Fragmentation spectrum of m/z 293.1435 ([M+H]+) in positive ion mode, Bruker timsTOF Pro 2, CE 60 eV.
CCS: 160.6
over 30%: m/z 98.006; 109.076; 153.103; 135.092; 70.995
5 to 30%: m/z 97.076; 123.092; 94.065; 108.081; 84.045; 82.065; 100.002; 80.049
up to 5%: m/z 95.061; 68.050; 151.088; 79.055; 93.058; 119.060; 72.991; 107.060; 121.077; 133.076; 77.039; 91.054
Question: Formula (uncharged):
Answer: C14H20N4OS
Question: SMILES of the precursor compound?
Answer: Cc1cc(C)n(CC2CN(Cc3cscn3)CCO2)n1
